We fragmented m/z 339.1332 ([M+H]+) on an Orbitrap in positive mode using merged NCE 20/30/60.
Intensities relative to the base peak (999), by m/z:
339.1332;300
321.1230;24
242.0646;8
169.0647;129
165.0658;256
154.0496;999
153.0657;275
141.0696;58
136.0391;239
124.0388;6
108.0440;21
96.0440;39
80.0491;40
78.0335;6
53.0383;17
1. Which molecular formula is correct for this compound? C19H18N2O4
2. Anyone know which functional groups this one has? lactone; amide; benzene ring; pyridine; piperidine
3. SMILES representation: c1cc(C(=O)N2CCC3(CC2)OC(=O)c2ccccc23)c(=O)n(C)c1
